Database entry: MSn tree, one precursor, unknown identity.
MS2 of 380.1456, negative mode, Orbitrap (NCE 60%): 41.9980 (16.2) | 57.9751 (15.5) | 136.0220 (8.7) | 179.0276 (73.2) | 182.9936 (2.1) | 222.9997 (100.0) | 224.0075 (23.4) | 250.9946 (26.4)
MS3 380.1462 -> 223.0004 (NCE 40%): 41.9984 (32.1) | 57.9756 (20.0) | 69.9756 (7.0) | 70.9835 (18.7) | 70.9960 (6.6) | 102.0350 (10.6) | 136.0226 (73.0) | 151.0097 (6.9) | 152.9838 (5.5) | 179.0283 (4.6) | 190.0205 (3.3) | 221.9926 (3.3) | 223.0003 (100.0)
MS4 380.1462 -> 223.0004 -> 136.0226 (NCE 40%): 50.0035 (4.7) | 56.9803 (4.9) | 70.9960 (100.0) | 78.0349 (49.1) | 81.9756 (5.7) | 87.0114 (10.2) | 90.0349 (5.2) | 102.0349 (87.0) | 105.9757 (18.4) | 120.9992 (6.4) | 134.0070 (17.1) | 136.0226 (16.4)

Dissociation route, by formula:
C18H26N3O2S2- -(C9H19NO)-> C9H7N2OS2-
adduct: [M-H]-
formula: C18H27N3O2S2
smiles: CCCCN(CCCC)C(=O)CSc1nc2sc(C)c(C)c2c(=O)[nH]1
